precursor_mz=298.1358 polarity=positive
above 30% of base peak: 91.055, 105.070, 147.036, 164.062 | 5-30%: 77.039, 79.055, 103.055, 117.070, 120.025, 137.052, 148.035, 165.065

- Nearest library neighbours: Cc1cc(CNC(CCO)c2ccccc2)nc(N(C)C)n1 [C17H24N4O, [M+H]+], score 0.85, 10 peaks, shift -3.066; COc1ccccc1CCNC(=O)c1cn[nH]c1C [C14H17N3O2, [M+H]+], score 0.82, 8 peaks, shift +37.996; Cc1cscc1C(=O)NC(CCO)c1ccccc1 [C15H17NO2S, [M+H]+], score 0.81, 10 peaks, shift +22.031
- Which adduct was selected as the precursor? [M+H]+
- Formula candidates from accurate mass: C11H24ClN3O2S (+2.5 ppm), C17H16FN3O (+2.6 ppm), C13H25Cl2NO2 (+7.7 ppm); 25 CHNOPSFCl formulas within 10 ppm
- Give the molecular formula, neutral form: C17H16FN3O
- Label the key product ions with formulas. 164.062 C8H7FN3+, 147.036 C8H4FN2+, 105.070 C8H9+, 91.055 C7H7+, 77.039 C6H5+
- Present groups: alcohol; benzene ring; pyrimidine; aryl fluoride
- Name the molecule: (3R)-3-[(6-fluoroquinazolin-4-yl)amino]-3-phenylpropan-1-ol
- Predicted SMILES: OCCC(Nc1ncnc2ccc(F)cc12)c1ccccc1
- MS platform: Bruker timsTOF Pro 2
- CE: 60 eV
- Collision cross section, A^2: 169.5
